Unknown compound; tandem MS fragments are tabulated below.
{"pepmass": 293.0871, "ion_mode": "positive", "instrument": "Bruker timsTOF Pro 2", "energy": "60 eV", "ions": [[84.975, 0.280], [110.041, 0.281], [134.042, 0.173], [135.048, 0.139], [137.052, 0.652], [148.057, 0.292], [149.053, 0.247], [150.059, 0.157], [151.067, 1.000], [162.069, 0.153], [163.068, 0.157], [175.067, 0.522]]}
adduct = [M+H]+
neutral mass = 292.0794
precursor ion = C13H14FN4OS+
formula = C13H13FN4OS
rdbe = 9
name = 7-fluoro-1-methyl-5-(1,2,3-thiadiazole-4-carbonyl)-2,3,4,5-tetrahydro-1H-1,5-benzodiazepine
smiles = CN1CCCN(C(=O)c2csnn2)c2cc(F)ccc21
